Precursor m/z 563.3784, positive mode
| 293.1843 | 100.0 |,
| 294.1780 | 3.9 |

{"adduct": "[2M+Na]+", "formula": "C14H26N2O3", "rdbe": "3", "instrument": "Bruker timsTOF Pro 2", "collision_energy": "20 eV", "ccs": "260.0"}
